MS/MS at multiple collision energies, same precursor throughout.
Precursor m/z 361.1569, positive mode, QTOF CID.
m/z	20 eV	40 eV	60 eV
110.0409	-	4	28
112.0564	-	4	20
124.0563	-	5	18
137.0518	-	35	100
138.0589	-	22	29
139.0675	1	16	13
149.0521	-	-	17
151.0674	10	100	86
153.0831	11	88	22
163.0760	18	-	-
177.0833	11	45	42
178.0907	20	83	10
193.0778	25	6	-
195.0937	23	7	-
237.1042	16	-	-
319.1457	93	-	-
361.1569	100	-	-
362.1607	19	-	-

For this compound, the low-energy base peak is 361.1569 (C19H22FN2O4+) and the high-energy base peak is 137.0518 (C7H6FN2+).
{"adduct": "[M+H]+", "formula": "C19H21FN2O4", "smiles": "COc1ccc(OCC(O)CN2CCC(=O)Nc3cc(F)ccc32)cc1"}
